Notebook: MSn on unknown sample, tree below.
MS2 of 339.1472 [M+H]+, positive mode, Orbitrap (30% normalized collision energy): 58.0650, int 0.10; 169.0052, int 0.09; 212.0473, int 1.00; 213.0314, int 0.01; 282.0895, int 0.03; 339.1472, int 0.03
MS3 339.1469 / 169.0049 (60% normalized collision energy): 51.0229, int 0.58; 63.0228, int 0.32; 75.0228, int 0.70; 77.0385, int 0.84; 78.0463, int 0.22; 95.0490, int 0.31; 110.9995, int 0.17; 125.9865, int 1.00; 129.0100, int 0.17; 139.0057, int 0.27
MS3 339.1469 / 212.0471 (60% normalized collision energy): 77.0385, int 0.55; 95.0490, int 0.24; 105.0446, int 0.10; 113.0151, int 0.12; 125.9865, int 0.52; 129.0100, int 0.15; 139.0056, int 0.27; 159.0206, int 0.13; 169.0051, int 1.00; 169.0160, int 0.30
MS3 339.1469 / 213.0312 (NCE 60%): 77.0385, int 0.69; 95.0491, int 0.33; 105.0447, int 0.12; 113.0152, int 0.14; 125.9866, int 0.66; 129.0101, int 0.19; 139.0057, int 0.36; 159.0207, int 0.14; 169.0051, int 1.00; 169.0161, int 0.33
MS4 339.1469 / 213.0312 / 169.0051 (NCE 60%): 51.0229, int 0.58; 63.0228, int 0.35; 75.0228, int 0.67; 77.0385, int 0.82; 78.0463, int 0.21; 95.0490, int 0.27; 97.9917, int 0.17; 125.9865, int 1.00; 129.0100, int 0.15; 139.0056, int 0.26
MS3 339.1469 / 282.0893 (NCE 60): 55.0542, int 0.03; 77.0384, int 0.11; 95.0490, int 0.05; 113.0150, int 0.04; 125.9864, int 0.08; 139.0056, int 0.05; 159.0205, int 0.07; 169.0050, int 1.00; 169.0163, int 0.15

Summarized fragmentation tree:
C17H24ClN2O3+, minus C9H18N2O gives C8H6ClO2+
C17H24ClN2O3+, minus C7H13NO gives C10H11ClNO2+
C17H24ClN2O3+, minus C7H14N2 gives C10H10ClO3+, minus C2H4O gives C8H6ClO2+
C17H24ClN2O3+, minus C3H7N gives C14H17ClNO3+
Q: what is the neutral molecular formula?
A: C17H23ClN2O3
Q: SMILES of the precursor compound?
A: CCN1CCC2(CC1)OCCN2C(=O)c1ccc(OC)c(Cl)c1
